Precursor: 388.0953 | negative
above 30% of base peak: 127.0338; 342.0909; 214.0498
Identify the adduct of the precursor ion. [M+HCOO]-
Chemical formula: C15H16F3N3OS
Which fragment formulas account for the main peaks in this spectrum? 342.0909 C15H15F3N3OS-; 127.0338 C5H7N2S-
NEUTRAL_LOSSES: CH2O2 (formic acid from the adduct) to 342.0909
State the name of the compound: 3-[(2-methyl-1,3-thiazol-4-yl)methyl]-1-{1-[2-(trifluoromethyl)phenyl]ethyl}urea
SMILES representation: N(Cc1csc(C)n1)C(=O)NC(C)c1ccccc1C(F)(F)F
Which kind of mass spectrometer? Bruker timsTOF Pro 2
Which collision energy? 20 eV
CCS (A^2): 192.2
